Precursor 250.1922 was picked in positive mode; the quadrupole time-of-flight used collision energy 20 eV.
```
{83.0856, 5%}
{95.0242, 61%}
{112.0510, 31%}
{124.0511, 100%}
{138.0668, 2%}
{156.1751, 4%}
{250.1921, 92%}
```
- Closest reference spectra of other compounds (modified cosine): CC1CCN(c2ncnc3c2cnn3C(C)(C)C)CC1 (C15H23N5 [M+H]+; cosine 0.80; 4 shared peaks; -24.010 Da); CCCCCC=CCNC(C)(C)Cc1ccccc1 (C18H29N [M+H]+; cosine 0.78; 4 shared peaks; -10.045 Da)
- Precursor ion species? [M+H]+
- Formula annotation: C14H23N3O
- Deduce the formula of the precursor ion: C14H24N3O+
- Identify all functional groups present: amide, pyrazole
- Which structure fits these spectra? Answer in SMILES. CC1CCC(C(C)C)N(C(=O)c2cc[nH]n2)CC1
